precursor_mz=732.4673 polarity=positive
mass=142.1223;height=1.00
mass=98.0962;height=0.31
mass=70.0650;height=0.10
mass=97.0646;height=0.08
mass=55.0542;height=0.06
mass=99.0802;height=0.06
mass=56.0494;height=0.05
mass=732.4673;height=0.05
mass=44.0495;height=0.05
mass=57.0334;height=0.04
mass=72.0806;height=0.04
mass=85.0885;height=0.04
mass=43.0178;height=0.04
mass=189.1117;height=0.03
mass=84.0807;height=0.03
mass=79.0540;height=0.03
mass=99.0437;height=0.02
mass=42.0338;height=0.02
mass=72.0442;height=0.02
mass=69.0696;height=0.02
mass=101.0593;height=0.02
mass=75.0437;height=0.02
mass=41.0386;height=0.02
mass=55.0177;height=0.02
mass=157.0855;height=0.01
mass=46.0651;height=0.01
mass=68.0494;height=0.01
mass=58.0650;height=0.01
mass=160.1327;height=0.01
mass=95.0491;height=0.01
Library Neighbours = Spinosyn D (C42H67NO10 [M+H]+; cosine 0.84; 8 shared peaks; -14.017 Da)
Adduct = [M+H]+
Formula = C41H65NO10
Fragments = 142.1223 C8H16NO+; 99.0802 C6H11O+; 98.0962 C6H12N+; 97.0646 C6H9O+; 70.0650 C4H8N+; 56.0494 C3H6N+; 55.0542 C4H7+; 44.0495 C2H6N+
Rdbe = 10
Class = Organic oxygen compounds / Organooxygen compounds
Groups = lactone, ketone, methoxy, tertiary amine
Name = Spinosyn A
Smiles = CCC1CCCC(OC2CCC(N(C)C)C(C)O2)C(C)C(=O)C2=CC3C(C=CC4CC(OC5OC(C)C(OC)C(OC)C5OC)CC43)C2CC(=O)O1
Instrument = Orbitrap ID-X, MSn scans merged into one pseudo-MS2
Collision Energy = merged NCE 20/30/40/60
